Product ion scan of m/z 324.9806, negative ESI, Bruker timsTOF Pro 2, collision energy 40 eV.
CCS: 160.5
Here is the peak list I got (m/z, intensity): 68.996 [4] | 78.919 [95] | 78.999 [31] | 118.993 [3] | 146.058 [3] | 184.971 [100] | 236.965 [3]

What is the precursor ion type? [M-H]-. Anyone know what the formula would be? C10H10BrF3N2O2. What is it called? N-(5-bromo-6-methylpyridin-2-yl)-2-(2,2,2-trifluoroethoxy)acetamide. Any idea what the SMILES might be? c1(NC(=O)COCC(F)(F)F)ccc(Br)c(C)n1.
